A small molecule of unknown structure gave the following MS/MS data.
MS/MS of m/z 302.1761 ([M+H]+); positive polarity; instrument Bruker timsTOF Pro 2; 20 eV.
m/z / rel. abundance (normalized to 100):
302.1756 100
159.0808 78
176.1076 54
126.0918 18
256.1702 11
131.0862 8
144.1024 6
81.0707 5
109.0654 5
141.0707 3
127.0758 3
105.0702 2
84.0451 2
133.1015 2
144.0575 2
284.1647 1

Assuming [M+H]+, subtracting the adduct gives 302.1761 - 1.0073 = 301.1688 Da for the neutral.
Against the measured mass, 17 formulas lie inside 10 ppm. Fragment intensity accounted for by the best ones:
C9H25FN5O3P +3.1 ppm, 81%
C18H23NO3 +3.4 ppm, 97%
C8H21F2N7O3 +4.7 ppm, 81%
C12H24N5O2P +6.8 ppm, 57%
Since C18H23NO3 explains more fragment intensity than any rival, it was chosen (+3.4 ppm, RDBE 8).
Taking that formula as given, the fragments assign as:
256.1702 C17H22NO+, loss of formic acid (or H2O + CO) (CH2O2)
176.1076 C11H14NO+, loss of C7H10O2
159.0808 C11H11O+, loss of C7H13NO2
144.1024 C7H14NO2+, loss of C11H10O
141.0707 C11H9+, loss of C7H15NO3
131.0862 C10H11+, loss of C8H13NO3
126.0918 C7H12NO+, loss of C11H12O2
109.0654 C7H9O+, loss of C11H15NO2
81.0707 C6H9+, loss of C12H15NO3
The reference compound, Cc1ccccc1C1CC1C(=O)NC1CCC(C(=O)O)CC1, has the formula C18H23NO3.
